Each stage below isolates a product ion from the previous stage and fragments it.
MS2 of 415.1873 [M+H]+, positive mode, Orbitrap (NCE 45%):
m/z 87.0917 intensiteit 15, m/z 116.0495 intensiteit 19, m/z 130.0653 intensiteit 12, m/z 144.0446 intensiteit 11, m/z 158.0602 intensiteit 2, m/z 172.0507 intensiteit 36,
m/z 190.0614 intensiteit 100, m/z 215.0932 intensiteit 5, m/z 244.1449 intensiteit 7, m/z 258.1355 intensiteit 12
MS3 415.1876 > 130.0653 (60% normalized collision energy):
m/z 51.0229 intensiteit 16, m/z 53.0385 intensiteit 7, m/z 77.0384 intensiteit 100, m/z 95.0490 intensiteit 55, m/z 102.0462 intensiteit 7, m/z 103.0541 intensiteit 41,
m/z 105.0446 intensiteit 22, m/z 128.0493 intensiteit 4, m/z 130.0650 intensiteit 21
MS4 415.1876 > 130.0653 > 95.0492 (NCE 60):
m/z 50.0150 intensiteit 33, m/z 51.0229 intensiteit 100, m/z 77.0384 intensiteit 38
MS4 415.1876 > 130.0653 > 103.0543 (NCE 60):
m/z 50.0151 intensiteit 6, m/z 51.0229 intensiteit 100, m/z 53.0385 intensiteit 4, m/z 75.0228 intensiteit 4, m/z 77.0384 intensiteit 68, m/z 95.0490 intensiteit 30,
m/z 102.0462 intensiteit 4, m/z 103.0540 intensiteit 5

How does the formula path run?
C23H23N6O2+ -(C14H15N5O2)-> C9H8N+ -(CHN)-> C8H7+
{"formula": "C23H22N6O2", "smiles": "c1cnccc1-c1cc(C(=O)N2CCN(C(=O)Cc3c[nH]c4ccccc34)CC2)[nH]n1", "name": "2-(1H-INDOL-3-YL)-1-{4-[5-(PYRIDIN-4-YL)-1H-PYRAZOLE-3-CARBONYL]PIPERAZIN-1-YL}ETHAN-1-ONE"}
